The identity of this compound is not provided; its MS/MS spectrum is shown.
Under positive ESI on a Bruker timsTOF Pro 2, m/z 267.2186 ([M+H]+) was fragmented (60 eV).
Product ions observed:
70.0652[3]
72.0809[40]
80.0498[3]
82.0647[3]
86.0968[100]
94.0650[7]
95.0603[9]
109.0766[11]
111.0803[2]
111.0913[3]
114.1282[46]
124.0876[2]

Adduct [M+H]+ -> M = 267.2186 - 1.0073 = 266.2113 Da
Against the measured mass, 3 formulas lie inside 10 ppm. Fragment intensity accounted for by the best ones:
C11H27FN4O2 -1.8 ppm, 81%
C14H26N4O +2.5 ppm, 100%
C7H23FN10 +8.3 ppm, 83%
The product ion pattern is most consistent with C14H26N4O (mass error +2.5 ppm, RDBE 4).
Annotated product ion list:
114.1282 C7H16N+, loss of C7H11N3O
111.0913 C6H11N2+, loss of C8H16N2O
109.0766 C6H9N2+, loss of C8H18N2O
95.0603 C5H7N2+, loss of C9H20N2O
94.0650 C6H8N+, loss of C8H19N3O
86.0968 C5H12N+, loss of C9H15N3O
72.0809 C4H10N+, loss of C10H17N3O
Here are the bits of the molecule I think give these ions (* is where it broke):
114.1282 *CN(CCC)CCC
111.0913 *c1c(C)nn(C)c1C
109.0766 *c1c(C)nn(C)c1C
ID: Cc1c(NC(=O)CN(CCC)CCC)c(C)nn1C  FORMULA: C14H26N4O
